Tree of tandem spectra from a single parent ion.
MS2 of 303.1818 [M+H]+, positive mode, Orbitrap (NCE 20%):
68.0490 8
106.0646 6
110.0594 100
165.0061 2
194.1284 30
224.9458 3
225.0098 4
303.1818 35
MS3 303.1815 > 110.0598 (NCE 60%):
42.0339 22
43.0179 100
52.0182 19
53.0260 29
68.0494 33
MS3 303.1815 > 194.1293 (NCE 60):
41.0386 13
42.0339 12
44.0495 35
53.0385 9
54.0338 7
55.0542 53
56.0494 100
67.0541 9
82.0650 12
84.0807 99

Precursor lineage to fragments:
C16H23N4O2+ -(C10H15N3O)-> C6H8NO+
C16H23N4O2+ -(C6H7NO)-> C10H16N3O+
Formula:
C16H22N4O2
Structure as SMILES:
Cc1noc(C)c1CN1CCCC(c2nc(C3CC3)no2)C1
